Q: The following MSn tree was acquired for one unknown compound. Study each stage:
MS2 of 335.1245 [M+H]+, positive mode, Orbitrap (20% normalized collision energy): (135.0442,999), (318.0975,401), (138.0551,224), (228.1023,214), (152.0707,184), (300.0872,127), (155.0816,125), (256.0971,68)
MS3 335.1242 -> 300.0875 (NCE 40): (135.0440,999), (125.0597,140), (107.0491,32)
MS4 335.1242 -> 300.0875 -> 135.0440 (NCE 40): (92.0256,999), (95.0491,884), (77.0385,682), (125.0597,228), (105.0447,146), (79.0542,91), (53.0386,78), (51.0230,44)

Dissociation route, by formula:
C16H19N2O6+ -(H5NO)-> C16H14NO5+ -(C8H7NO3)-> C8H7O2+
formula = C16H18N2O6
class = Amino acids, peptides, and analogues
smiles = COc1cccc(C(=O)NC2CC(N)(C(=O)O)C3C(C(=O)O)C23)c1
